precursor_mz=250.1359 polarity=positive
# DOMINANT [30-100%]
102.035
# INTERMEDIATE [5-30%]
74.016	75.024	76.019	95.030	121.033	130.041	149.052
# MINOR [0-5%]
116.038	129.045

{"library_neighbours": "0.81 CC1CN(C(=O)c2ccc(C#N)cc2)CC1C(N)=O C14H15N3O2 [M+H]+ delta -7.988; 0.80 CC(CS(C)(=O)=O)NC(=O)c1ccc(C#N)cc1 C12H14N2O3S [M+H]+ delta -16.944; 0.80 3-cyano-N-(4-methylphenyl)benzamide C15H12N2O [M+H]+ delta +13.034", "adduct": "[M+H]+", "formula": "C13H16FN3O", "fragments": "149.052 C8H6FN2+; 129.045 C8H5N2+; 121.033 C7H4FN+; 95.030 C6H4F+", "smiles": "CCC(C)NC(=O)CNc1ccc(C#N)cc1F", "instrument": "Bruker timsTOF Pro 2", "collision_energy": "60 eV"}
